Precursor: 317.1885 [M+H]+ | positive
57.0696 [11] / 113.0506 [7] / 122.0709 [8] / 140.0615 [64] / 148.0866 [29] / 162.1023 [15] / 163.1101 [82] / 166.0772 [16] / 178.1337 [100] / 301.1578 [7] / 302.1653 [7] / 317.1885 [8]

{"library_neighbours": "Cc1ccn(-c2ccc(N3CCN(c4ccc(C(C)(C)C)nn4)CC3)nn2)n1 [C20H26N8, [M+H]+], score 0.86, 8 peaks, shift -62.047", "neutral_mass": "316.1812", "formula": "C16H21FN6", "smiles": "CC(C)(C)c1ccc(N2CCN(c3ncc(F)cn3)CC2)nn1", "instrument": "Orbitrap ID-X", "collision_energy": "NCE 60"}
